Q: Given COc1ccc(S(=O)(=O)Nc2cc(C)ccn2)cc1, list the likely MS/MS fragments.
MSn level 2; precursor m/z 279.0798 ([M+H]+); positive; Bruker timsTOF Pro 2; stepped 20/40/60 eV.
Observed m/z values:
>30%: m/z 279.0804 171.0121 108.0686 80.0496 77.0387
5-30%: m/z 81.0573 107.0496 92.0258
Ion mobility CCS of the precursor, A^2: 161.6
